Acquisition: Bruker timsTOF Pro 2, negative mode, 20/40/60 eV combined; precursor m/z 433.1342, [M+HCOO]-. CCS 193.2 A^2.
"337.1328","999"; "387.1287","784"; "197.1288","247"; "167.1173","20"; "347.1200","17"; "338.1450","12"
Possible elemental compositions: C22H26ClO2P (+0.3 ppm), C18H23ClF2N2O3 (-1.4 ppm), C17H20F4N4S (+3.9 ppm), C16H25ClN4O3S (+6.2 ppm); 125 CHNOPSFCl formulas within 10 ppm
Write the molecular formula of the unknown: C18H23ClF2N2O3
Give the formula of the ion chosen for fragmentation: C19H24ClF2N2O5-
Please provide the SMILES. O=C(NCc1cc(Cl)ccc1OC(F)F)C1COCCN1C1CCCC1
Compound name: N-{[5-chloro-2-(difluoromethoxy)phenyl]methyl}-4-cyclopentylmorpholine-3-carboxamide
